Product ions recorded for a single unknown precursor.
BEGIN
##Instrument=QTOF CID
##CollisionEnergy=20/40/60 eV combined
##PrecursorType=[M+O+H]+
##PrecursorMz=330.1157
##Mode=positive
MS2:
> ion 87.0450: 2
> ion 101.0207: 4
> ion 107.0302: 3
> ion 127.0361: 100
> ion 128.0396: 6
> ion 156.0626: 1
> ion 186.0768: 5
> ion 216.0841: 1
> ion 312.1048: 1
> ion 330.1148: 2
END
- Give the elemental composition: C15H17F2NO4
- SMILES: O=C(O)CC1CN(C(=O)CCc2cc(F)ccc2F)CCO1
